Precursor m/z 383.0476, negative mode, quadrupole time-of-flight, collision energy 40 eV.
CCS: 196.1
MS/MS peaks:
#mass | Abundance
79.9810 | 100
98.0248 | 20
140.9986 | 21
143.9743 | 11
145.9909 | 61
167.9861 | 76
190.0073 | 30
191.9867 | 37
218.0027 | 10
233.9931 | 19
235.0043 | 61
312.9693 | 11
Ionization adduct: [M-H]-
Elemental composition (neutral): C16H17ClN2O5S
How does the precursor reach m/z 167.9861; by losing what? C9H13NO3S
Top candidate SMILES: NS(=O)(=O)c1cc(C(=O)Nc2cc(Cl)ccc2OCC2CCC2)co1
